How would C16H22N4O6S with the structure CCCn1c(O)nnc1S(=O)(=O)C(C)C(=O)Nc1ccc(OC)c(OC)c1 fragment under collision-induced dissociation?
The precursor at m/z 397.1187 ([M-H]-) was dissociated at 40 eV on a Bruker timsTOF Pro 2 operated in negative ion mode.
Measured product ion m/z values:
137.048:100 152.071:92 247.084:39 262.107:23 122.025:16 208.097:4 93.000:4 126.066:4
